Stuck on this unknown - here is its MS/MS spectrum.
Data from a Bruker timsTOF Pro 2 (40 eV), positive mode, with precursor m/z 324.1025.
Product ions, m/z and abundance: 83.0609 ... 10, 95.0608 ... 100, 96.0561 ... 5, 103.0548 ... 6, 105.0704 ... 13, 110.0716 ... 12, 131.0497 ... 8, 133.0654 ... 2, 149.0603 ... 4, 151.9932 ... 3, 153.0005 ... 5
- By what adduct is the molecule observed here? [M+H]+
- Neutral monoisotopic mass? 323.0940
- Write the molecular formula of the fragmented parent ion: C14H18N3O4S+
- Assigned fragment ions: 131.0497 C9H7O+; 110.0716 C5H8N3+; 105.0704 C8H9+; 95.0608 C5H7N2+; 83.0609 C4H7N2+
- What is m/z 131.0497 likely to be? C9H7O+
- Determine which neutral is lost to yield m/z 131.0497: C5H11N3O3S
- What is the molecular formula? C14H17N3O4S
- From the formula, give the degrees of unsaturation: 8
- Structural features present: carboxylic acid; sulfonamide; benzene ring; pyrazole
- Top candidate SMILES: CCc1ccc(C(=O)O)cc1S(=O)(=O)NCc1cnn(C)c1
